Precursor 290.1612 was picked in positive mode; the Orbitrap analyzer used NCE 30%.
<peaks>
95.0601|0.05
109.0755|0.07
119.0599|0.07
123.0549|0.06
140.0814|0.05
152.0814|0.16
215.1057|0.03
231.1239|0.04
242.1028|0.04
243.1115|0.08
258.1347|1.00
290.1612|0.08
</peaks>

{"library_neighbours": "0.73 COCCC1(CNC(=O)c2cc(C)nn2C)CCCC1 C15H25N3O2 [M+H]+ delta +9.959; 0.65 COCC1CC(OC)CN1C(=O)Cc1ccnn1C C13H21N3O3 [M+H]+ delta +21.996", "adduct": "[M+H]+", "neutral_mass": "289.1539", "candidate_formulas": "C14H19N5O2 (+0.2 ppm), C14H27NOS2 (+1.8 ppm), C11H23ClF3N3 (+2.3 ppm), C9H22F3N5S (-3.0 ppm), C11H20FN5O3 (-3.8 ppm); 8 CHNOPSFCl formulas within 5 ppm", "formula": "C14H19N5O2", "smiles": "COc1cc(C)nc(N2CC(OC)(c3ccnn3C)C2)n1"}
